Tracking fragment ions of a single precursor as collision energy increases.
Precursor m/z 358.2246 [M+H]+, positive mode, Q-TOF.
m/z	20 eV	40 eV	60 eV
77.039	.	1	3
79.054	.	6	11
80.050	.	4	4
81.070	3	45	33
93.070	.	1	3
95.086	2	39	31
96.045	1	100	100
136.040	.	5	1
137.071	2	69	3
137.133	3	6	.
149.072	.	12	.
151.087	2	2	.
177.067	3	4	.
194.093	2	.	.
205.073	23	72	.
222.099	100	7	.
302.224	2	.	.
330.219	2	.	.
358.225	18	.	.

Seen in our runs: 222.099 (C9H12N5O2+) tops the low-energy scan, 96.045 (C5H6NO+) tops the high-energy scan.
fragments: 222.099 C9H12N5O2+, 205.073 C9H9N4O2+, 96.045 C5H6NO+, 95.086 C7H11+, 81.070 C6H9+, 79.054 C6H7+
formula: C19H27N5O2
smiles: c1(C)cc(Cn2nnc(C(=O)NC3CCC4CCCCC4C3)c2C)on1
